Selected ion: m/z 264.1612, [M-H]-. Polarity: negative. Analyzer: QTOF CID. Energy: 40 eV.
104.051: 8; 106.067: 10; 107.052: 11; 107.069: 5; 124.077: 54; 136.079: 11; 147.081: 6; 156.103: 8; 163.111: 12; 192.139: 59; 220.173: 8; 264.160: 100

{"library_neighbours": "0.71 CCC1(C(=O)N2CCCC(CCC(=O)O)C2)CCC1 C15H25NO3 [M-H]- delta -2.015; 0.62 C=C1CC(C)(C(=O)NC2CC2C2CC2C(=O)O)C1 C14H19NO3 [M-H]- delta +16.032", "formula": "C15H23NO3", "groups": "carboxylic acid; amide; piperidine", "smiles": "O=C(O)CCC1CCCN(C(=O)C2C3CCCC32)C1"}
